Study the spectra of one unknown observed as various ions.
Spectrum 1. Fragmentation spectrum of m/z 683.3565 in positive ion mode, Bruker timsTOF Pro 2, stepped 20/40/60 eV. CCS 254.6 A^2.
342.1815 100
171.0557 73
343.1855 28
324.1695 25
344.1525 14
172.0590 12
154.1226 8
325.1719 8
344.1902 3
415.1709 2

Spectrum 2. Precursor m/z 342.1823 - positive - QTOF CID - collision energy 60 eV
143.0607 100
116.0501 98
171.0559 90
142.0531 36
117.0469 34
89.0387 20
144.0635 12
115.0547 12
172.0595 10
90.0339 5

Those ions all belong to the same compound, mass 341.1746 from 683.3565 as [2M+H]+; 341.1750 from 342.1823 as [M+H]+.
FORMULA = C19H23N3O3
FRAGMENTS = from the [2M+H]+ precursor, 342.1815 C19H24N3O3+, 324.1695 C19H22N3O2+, 171.0557 C10H7N2O+, 154.1226 C9H16NO+
SMILES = O=C(c1ccc(-n2cccn2)cc1)N1CCOCC1C1CCCC1O
